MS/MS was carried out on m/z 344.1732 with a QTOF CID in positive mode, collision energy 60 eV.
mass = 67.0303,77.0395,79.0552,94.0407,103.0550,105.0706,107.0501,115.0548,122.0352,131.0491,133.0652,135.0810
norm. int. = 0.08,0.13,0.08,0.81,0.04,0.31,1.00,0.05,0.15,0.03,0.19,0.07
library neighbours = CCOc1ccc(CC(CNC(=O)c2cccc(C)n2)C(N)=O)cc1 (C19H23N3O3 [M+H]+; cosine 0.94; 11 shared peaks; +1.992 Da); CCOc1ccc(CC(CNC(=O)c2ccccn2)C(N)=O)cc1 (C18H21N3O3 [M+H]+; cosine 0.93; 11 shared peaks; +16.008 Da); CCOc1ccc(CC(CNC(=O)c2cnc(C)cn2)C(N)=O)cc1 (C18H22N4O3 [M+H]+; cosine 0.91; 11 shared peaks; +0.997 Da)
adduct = [M+H]+
formula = C17H21N5O3
diagnostic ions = 107.0501 = hydroxybenzyl, 77.0395 = phenyl
smiles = CCOc1ccc(CC(CNC(=O)c2nccnc2N)C(N)=O)cc1
name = 3-[(3-aminopyrazin-2-yl)formamido]-2-[(4-ethoxyphenyl)methyl]propanamide
